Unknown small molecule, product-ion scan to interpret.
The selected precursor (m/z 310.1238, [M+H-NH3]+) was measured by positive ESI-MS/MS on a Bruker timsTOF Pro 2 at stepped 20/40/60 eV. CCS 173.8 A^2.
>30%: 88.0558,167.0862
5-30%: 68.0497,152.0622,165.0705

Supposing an [M+H-NH3]+ ion, M works out to 310.1238 + 16.0193 = 326.1431 Da.
Accurate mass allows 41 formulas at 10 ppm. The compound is C19H19FN2O2 (+0.1 ppm, 11 rings plus double bonds).
Going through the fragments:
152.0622 C12H8+, loss of C7H9FNO2
88.0558 C4H7FN+, loss of C15H10O2
68.0497 C4H6N+, loss of C15H11FO2
The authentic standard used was (2S,4R)-1-(2-{[1,1'-biphenyl]-4-yl}acetyl)-4-fluoropyrrolidine-2-carboxamide, C19H19FN2O2, SMILES N1(C(=O)Cc2ccc(-c3ccccc3)cc2)CC(F)CC1C(N)=O.
Record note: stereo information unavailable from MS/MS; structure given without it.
